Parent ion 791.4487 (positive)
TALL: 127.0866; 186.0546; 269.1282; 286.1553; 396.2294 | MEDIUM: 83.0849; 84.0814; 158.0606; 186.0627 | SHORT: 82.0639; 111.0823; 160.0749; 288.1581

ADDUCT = [2M+H]+
FORMULA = C23H29N3O3
RDBE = 11
SMILES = N(C(=O)CC1CCCC1)C1CCN(C(=O)c2oc(-c3ccccc3)nc2C)CC1
INSTRUMENT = Bruker timsTOF Pro 2
COLLISION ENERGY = 60 eV
CCS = 289.1
